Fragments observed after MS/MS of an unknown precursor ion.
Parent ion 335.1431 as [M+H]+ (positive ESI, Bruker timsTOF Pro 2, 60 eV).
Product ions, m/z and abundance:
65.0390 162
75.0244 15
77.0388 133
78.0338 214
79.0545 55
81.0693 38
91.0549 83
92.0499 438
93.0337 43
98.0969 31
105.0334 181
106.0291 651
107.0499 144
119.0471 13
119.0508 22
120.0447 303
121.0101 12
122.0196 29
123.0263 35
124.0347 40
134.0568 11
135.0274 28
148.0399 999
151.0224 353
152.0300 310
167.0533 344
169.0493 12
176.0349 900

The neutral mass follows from [M+H]+ as 335.1431 - 1.0073 = 334.1358 Da.
Formula: C17H22N2O3S, +2.1 ppm, RDBE 8 (one of 63 candidates at 10 ppm).
Peak-by-peak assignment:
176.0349 C9H6NO3+, loss of C8H17NS
151.0224 C8H7OS+, loss of C9H16N2O2
148.0399 C8H6NO2+, loss of C9H17NOS
106.0291 C6H4NO+, loss of C11H19NO2S
92.0499 C6H6N+, loss of C11H17NO3S
Fragmentation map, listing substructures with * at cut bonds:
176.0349 *C(=O)c1ccc2c(c1)OCC(=O)N2
148.0399 *c1ccc2c(c1)OCC(=O)N2
Here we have 7-[3-(ethylsulfanyl)azepane-1-carbonyl]-3,4-dihydro-2H-1,4-benzoxazin-3-one, C17H22N2O3S, whose SMILES is CCSC1CCCCN(C(=O)c2ccc3c(c2)OCC(=O)N3)C1.
